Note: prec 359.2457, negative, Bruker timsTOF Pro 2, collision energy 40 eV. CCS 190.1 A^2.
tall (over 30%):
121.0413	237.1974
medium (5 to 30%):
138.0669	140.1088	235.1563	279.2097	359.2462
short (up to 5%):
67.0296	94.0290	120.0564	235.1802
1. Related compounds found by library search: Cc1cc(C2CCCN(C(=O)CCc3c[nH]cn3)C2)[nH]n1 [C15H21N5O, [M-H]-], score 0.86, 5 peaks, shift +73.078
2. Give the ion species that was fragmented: [M-H]-
3. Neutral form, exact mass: 360.2525
4. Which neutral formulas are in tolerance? C20H32N4O2 (+1.2 ppm), C10H30F2N10O2 (+2.4 ppm), C20H40OS2 (+2.5 ppm), C15H30F2N8 (-8.8 ppm); 18 CHNOPSFCl formulas within 10 ppm
5. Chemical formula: C20H32N4O2
6. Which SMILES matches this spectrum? CC1CN(C(=O)CCc2c[nH]cn2)CC1CNC(=O)CC1CCCCC1
7. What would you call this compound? rac-2-cyclohexyl-N-{[(3R,4S)-1-[3-(1H-imidazol-4-yl)propanoyl]-4-methylpyrrolidin-3-yl]methyl}acetamide
